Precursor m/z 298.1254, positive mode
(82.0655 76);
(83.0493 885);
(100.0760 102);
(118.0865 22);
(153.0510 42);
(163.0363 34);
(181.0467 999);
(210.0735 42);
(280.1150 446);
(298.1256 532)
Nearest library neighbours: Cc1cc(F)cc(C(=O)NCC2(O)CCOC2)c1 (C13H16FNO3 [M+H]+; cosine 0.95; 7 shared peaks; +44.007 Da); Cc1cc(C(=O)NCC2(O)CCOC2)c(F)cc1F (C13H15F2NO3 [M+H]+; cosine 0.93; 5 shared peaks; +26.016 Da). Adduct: [M+H]+. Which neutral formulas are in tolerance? C15H17F2NO3 (+1.6 ppm), C10H21ClFN5S (-3.0 ppm), C18H16FNO2 (+5.4 ppm), C13H14F3N5 (-6.8 ppm), C12H21F2NO3S (-9.8 ppm); 28 CHNOPSFCl formulas within 10 ppm. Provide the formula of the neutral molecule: C15H17F2NO3. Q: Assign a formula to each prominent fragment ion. 280.1150 C15H16F2NO2+; 181.0467 C10H7F2O+; 83.0493 C5H7O+. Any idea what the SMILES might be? O=C(NCC1(O)CCOC1)C1CC1c1ccc(F)c(F)c1. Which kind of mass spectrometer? Bruker timsTOF Pro 2. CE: 20 eV. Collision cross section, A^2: 171.6.
